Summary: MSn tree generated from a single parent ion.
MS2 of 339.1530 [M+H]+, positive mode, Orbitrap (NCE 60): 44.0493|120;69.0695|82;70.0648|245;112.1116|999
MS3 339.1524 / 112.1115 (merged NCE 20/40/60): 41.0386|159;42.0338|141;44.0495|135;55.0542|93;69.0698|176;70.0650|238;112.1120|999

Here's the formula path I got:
C20H23N2OS+, minus C13H9NOS gives C7H14N+
{"formula": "C20H22N2OS", "smiles": "CC1CCN(CC(=O)N2c3ccccc3Sc3ccccc32)CC1"}
